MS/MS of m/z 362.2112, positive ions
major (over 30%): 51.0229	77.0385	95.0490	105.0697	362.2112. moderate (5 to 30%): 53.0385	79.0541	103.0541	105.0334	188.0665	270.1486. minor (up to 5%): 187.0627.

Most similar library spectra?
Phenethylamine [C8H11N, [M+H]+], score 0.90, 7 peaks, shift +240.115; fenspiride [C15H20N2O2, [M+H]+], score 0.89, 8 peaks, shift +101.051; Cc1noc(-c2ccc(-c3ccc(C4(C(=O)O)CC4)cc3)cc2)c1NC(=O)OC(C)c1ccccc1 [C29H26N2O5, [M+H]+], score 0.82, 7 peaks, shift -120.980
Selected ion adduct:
[M+H]+
Candidate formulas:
C16H28F5NO2 (-0.3 ppm), C24H27NO2 (-0.7 ppm), C11H26F3N7O3 (-2.8 ppm); 18 CHNOPSFCl formulas within 5 ppm
Formula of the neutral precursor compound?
C24H27NO2
Note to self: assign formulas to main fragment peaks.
105.0697 C8H9+, 95.0490 C6H7O+, 77.0385 C6H5+
Assigned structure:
O=C(OC1C2CCC1C1CN(CCc3ccccc3)CC12)c1ccccc1
MS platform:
Orbitrap ID-X, MSn scans merged into one pseudo-MS2
Collision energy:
NCE 20/40/60 merged
